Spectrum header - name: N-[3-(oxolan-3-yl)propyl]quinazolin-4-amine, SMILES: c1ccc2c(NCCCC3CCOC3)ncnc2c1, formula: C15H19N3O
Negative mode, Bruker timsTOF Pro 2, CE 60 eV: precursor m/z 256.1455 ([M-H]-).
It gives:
115.0288:83; 117.0452:918; 142.0407:999 (C8H4N3-); 144.0550:139 (C8H6N3-)
